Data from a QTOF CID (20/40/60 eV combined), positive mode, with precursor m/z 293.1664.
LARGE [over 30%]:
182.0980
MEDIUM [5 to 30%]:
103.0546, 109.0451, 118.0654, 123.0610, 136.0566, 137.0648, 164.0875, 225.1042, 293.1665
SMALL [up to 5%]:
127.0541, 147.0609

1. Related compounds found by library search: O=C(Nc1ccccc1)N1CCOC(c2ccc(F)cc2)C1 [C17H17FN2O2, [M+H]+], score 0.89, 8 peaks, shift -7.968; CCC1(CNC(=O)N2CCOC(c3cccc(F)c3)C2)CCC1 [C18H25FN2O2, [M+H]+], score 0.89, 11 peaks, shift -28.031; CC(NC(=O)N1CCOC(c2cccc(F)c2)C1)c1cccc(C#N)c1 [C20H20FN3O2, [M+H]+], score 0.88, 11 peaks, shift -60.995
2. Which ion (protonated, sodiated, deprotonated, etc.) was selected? [M+H]+
3. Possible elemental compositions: C17H25O2P (-0.3 ppm), C16H21FN2O2 (+1.4 ppm), C13H22F2N2O3 (-2.5 ppm); 14 CHNOPSFCl formulas within 10 ppm
4. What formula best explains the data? C16H21FN2O2
5. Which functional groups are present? urea, benzene ring, morpholine, aryl fluoride
6. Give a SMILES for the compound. O=C(NC1CCCC1)N1CCOC(c2ccc(F)cc2)C1
